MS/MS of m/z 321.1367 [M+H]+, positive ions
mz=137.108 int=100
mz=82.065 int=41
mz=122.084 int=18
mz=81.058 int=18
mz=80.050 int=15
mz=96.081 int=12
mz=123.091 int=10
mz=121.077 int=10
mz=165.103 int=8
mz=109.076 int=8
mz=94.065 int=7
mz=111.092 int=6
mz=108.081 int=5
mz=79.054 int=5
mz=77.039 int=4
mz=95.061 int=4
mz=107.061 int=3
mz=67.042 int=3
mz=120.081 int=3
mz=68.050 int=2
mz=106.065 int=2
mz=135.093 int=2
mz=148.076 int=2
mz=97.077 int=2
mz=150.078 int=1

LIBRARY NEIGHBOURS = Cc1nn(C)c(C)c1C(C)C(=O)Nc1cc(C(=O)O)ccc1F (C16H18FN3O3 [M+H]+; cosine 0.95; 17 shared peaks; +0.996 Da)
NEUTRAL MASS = 320.1285
FORMULA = C15H17FN4O3
GROUPS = amide; nitro; benzene ring; pyrazole; aryl fluoride
SMILES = C(C)(C(=O)Nc1ccc(F)cc1[N+](=O)[O-])c1c(C)nn(C)c1C
INSTRUMENT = Bruker timsTOF Pro 2
COLLISION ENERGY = 60 eV
CCS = 172.4
